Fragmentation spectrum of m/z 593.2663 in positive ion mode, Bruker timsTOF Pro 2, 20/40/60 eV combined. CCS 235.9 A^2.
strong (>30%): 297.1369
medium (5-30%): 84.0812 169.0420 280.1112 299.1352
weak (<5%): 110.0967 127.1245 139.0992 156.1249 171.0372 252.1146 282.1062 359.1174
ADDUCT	[2M+H]+
NEUTRAL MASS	296.1292
FORMULA	C15H21ClN2O2
FRAGMENTS	297.1369 C15H22ClN2O2+, 169.0420 C9H10ClO+, 84.0812 C5H10N+
DIAGNOSTIC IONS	84.0812 = tetrahydropyridinium (piperidine type)
GROUPS	amide; primary amine; benzene ring; piperidine; aryl chloride
SMILES	Cc1ccc(Cl)c(OC(C)C(=O)N2CCC(N)CC2)c1
